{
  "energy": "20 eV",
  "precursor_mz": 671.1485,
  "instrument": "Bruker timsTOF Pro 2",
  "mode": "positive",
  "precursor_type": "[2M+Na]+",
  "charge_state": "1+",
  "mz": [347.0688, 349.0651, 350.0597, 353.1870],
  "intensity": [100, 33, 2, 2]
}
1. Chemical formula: C14H14ClFN4O2
